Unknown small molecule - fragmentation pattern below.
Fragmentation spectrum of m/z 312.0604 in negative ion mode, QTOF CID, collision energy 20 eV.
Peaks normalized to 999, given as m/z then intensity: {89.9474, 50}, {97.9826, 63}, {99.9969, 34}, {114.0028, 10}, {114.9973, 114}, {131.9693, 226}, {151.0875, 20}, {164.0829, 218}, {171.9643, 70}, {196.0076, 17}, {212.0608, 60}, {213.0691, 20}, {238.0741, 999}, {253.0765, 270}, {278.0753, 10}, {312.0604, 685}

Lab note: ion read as [M-H]-, so M = 312.0604 + 1.0073 = 313.0677 Da.
Exam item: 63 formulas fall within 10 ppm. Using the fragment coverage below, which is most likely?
C8H16FN5O3S2 -0.6 ppm, 99%
C9H20N3O3PS2 -2.2 ppm, 99%
C11H15N5O2S2 +3.1 ppm, 100%
Since C11H15N5O2S2 explains more fragment intensity than any rival, it was chosen (+3.1 ppm, RDBE 7).
Annotated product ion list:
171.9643 C4H2N3OS2-, loss of C7H12N2O
131.9693 C2H2N3S2-, loss of C9H12N2O2
99.9969 C2H2N3S-, loss of C9H12N2O2S
97.9826 C2N3S-, loss of C9H14N2O2S
So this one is 2-[(5-amino-1,3,4-thiadiazol-2-yl)sulfanyl]-N-(3-tert-butyl-1,2-oxazol-5-yl)acetamide, C11H15N5O2S2, with SMILES CC(C)(C)c1cc(NC(=O)CSc2nnc(N)s2)on1.
